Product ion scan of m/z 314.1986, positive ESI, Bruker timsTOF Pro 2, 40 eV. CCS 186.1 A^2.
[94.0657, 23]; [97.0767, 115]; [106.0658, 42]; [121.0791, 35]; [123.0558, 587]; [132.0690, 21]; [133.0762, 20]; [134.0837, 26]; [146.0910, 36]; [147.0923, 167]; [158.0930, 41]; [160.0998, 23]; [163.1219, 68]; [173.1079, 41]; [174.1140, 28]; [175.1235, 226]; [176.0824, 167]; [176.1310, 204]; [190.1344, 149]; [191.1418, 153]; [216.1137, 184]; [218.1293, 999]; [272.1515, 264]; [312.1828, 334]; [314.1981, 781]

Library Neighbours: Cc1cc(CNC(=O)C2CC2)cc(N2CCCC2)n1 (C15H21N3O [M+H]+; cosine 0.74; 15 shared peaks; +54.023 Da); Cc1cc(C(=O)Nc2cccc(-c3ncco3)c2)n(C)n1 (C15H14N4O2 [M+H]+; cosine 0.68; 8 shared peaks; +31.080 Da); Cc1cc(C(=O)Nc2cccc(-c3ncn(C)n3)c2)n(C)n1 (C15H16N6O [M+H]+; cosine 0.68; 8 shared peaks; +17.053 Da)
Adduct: [M+H]+
Candidate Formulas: C14H24FN5O2 (-0.3 ppm), C17H23N5O (+3.4 ppm), C13H28FNO6 (+4.0 ppm), C17H31NS2 (+4.9 ppm), C9H27N7O3S (+5.5 ppm); 15 CHNOPSFCl formulas within 10 ppm
Formula: C17H23N5O
Smiles: Cc1cc(CNC(=O)c2cc(C)nn2C)cc(N2CCCC2)n1
